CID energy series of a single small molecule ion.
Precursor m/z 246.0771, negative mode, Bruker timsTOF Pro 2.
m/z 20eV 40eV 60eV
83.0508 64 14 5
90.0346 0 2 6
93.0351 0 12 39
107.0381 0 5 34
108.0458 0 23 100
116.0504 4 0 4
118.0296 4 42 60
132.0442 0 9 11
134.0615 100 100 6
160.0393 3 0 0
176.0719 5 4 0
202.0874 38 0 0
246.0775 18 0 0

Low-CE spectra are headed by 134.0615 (C8H8NO-); high-CE spectra are headed by 108.0458 (C6H6NO-).
1. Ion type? [M-H]-
2. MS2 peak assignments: 202.0874 C12H12NO2-, 134.0615 C8H8NO-, 132.0442 C8H6NO-, 118.0296 C7H4NO-, 108.0458 C6H6NO-, 107.0381 C6H5NO-, 93.0351 C6H5O-, 83.0508 C5H7O-
3. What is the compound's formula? C13H13NO4
4. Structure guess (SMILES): O=C(O)C1CN(C(=O)C2CC2)c2ccccc2O1
5. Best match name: 4-cyclopropanecarbonyl-3,4-dihydro-2H-1,4-benzoxazine-2-carboxylic acid
